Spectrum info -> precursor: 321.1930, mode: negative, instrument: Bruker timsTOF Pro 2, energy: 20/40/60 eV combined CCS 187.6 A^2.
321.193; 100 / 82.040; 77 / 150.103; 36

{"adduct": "[M-H]-", "candidate_formulas": "C16H26N4O3 (-0.7 ppm), C13H27FN4O4 (-4.2 ppm), C16H31FO3S (+7.7 ppm); 18 CHNOPSFCl formulas within 10 ppm", "formula": "C16H26N4O3", "smiles": "C1C(OC)CC(CO)N1CC(=O)Nc1ccnn1C1CCCC1"}
